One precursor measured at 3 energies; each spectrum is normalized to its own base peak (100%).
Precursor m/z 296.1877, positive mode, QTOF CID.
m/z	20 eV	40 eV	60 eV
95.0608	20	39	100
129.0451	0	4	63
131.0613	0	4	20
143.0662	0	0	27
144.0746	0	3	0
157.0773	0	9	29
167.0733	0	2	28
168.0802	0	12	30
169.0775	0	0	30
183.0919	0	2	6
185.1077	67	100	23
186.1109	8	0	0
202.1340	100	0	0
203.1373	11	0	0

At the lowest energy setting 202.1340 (C12H16N3+) is the base peak; at the highest, 95.0608 (C5H7N2+) is.
adduct	[M+H]+
fragments	202.1340 C12H16N3+; 185.1077 C12H13N2+; 169.0775 C11H9N2+; 168.0802 C12H10N+; 167.0733 C12H9N+; 157.0773 C10H9N2+; 131.0613 C8H7N2+; 129.0451 C8H5N2+
formula	C17H21N5
smiles	Cc1n[nH]cc1CNC1CCCN(c2ccccc2C#N)C1
